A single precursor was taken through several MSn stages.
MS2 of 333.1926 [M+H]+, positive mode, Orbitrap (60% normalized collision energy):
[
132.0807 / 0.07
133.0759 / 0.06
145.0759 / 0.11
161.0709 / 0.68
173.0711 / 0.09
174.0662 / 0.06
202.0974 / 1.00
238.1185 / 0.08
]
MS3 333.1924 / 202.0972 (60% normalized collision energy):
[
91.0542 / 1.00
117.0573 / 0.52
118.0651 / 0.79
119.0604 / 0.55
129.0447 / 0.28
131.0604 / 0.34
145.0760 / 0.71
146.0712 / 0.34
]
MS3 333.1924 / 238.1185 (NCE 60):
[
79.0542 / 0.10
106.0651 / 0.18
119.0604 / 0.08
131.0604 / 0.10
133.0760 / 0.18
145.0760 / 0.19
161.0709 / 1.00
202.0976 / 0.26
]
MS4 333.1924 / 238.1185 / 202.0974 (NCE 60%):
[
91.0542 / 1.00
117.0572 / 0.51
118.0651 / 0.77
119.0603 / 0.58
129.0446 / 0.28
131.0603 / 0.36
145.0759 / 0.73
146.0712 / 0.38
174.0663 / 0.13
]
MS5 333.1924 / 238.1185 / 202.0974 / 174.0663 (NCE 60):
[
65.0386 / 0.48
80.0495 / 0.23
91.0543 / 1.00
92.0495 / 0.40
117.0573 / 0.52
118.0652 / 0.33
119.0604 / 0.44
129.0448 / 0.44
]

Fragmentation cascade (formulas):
C17H25N4O3+, minus C6H13NO2 gives C11H12N3O+
Question: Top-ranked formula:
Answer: C17H24N4O3
Question: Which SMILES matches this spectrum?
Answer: CC(=O)NCC1CCn2ncc(C(=O)N3CCOCC34CC4)c2C1
